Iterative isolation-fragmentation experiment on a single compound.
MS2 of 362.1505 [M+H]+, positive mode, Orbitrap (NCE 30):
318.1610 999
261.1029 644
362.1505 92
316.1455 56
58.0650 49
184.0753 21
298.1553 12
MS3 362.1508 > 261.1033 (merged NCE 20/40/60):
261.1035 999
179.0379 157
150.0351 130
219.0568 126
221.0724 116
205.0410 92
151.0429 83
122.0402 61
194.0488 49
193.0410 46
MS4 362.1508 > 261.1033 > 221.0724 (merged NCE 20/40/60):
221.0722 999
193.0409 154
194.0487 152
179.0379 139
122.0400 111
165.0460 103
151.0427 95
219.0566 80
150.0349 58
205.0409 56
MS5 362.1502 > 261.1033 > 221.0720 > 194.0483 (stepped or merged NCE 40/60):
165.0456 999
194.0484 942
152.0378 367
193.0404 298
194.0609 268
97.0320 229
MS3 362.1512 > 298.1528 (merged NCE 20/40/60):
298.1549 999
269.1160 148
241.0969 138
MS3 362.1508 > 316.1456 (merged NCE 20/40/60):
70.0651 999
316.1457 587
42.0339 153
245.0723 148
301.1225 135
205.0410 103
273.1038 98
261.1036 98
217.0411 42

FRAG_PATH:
C18H21FN3O4+ -(C4H7NO2)-> C14H14FN2O2+ -(C3H4)-> C11H10FN2O2+ -(C2H3)-> C9H7FN2O2+
C18H21FN3O4+ -(CHFO2)-> C17H20N3O2+
C18H21FN3O4+ -(CH2O2)-> C17H19FN3O2+
Formula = C18H20FN3O4
Class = Organoheterocyclic compounds > Quinolines and derivatives > Quinoline carboxylic acids
Smiles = CC1COc2c(N3CCN(C)CC3)c(F)cc3c(=O)c(C(=O)O)cn1c23
Name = Levofloxacin
